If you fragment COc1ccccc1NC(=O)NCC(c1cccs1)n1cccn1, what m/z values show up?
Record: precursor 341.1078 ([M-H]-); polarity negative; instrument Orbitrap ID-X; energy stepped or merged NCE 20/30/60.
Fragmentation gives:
>30%: m/z 41.998	107.037	122.060
5-30%: m/z 67.030	124.023	179.027	206.038	341.106
